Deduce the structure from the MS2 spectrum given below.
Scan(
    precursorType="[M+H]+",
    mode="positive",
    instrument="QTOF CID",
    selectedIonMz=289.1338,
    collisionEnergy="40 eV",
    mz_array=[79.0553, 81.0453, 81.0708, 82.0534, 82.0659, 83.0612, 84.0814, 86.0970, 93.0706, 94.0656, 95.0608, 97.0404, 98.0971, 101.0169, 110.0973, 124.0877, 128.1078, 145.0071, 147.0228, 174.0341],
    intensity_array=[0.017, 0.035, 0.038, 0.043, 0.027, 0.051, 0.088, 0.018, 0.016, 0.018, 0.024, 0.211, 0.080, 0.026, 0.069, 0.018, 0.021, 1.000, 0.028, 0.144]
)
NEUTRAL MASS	288.1256
PRECURSOR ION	C11H21N4O3S+
FORMULA	C11H20N4O3S
GROUPS	secondary amine; sulfonamide; morpholine; pyrazole
SMILES	Cn1nccc1S(=O)(=O)NCC1CNCC(C)(C)O1
